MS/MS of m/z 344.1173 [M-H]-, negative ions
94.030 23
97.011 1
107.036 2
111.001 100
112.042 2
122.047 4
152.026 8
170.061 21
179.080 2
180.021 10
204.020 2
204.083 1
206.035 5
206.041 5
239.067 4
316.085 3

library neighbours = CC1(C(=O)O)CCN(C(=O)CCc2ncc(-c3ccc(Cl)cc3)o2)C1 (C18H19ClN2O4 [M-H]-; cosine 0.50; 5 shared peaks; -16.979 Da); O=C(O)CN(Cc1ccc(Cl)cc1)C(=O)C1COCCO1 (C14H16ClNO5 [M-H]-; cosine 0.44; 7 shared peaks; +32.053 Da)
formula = C18H20ClN3O2
fragments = 170.061 C11H8NO-; 111.001 C6H4Cl-; 94.030 C5H4NO-
name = N-[1-(4-chlorophenyl)cyclobutyl]-3-(3-cyclopropyl-1,2,4-oxadiazol-5-yl)propanamide
smiles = c1cc(C2(NC(=O)CCc3nc(C4CC4)no3)CCC2)ccc1Cl
instrument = Bruker timsTOF Pro 2
collision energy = 40 eV
ccs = 189.0
